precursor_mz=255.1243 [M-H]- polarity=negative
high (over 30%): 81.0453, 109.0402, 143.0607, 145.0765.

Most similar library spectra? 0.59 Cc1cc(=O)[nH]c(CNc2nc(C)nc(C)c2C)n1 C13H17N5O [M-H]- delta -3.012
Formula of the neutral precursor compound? C14H16N4O
Molecular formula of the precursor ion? C14H15N4O-
Which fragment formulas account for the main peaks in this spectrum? 145.0765 C9H9N2-; 143.0607 C9H7N2-; 109.0402 C5H5N2O-; 81.0453 C4H5N2-
Canonical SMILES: n1cc(C(=O)N2CCCC2c2cccnc2)c(C)[nH]1
Instrument: Orbitrap ID-X
Which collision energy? 60% (normalized)
